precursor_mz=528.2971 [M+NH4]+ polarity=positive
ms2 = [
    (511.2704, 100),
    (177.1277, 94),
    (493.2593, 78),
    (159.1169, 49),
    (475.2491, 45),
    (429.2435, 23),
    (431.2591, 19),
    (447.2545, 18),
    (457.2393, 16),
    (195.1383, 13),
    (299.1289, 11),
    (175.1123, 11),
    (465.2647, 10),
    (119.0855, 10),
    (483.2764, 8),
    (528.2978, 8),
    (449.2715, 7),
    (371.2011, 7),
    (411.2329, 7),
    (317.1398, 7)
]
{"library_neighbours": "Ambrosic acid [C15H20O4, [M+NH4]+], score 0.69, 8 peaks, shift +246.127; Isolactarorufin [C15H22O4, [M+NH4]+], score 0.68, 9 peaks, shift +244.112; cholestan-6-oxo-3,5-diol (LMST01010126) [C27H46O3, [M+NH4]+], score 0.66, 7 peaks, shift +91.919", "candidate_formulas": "C23H44ClN2O6P (+1.4 ppm), C20H37ClF2N8O3 (-2.4 ppm), C30H38O7 (+3.0 ppm); 108 CHNOPSFCl formulas within 5 ppm", "formula": "C30H38O7", "precursor_ion": "C30H42NO7+", "fragments": "511.2704 C30H39O7+; 493.2593 C30H37O6+; 475.2491 C30H35O5+; 177.1277 C12H17O+; 159.1169 C12H15+", "class": "Prenol lipids", "smiles": "C=C1C(=O)OC2CC(C)C3(O)C=C(C(C)=O)C4(CC3CC12)C(=O)OC1CC(C)C(CCC(C)=O)=CCC14", "reported_from": "Xanthium strumarium, Xanthium pungens", "instrument": "Orbitrap ID-X", "collision_energy": "NCE 15%"}
